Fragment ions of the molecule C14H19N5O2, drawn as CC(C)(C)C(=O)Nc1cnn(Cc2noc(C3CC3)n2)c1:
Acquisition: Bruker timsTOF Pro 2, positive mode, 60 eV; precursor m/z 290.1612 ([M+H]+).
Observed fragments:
above 30% of base peak: 69.045; 95.024; 137.071; 151.087
5-30%: 68.050; 69.034; 82.066; 84.056; 94.040; 96.056; 97.040; 109.077; 111.067; 125.084; 153.103; 180.114
Collision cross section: 178.6
